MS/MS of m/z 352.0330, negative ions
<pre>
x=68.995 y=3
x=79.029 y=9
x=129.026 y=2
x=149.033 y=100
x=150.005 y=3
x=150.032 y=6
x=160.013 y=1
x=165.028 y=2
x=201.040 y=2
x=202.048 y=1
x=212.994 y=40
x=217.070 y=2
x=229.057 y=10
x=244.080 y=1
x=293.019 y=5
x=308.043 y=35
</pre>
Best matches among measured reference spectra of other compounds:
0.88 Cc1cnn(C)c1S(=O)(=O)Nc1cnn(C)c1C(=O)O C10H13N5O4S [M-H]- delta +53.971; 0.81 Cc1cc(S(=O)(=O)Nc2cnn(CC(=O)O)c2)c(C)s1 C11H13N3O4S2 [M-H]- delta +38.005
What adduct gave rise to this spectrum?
[M-H]-
Formula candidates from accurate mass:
C12H16FNO6S2 (-0.1 ppm), C10H10F3N5O4S (-0.8 ppm), C13H12FN5O2S2 (-3.9 ppm), C12H17ClNO7P (-8.0 ppm), C10H11ClF3N7S (-9.8 ppm); 126 CHNOPSFCl formulas within 10 ppm
Molecular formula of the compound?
C10H10F3N5O4S
What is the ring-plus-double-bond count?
7
Canonical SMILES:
Cn1nc(C(F)(F)F)cc1S(=O)(=O)Nc1cnn(C)c1C(=O)O
MS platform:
Bruker timsTOF Pro 2
Collision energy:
40 eV
CCS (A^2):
174.0
